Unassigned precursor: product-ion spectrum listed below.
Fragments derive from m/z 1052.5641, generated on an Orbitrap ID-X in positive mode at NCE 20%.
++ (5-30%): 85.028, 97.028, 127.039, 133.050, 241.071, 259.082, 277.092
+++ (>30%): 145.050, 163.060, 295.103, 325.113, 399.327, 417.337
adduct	[M+NH4]+
formula	C50H82O22
smiles	C1CC2C(CCC3CC(OC4OC(CO)C(OC5OC(COC6OCC(O)C(O)C6O)C(OC6OC(CO)C(O)C(O)C6O)C(O)C5O)C(O)C4O)CCC32C)C2CC3OC4(CCC(C)CO4)C(C)C3C12C
reported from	Asparagus filicinus
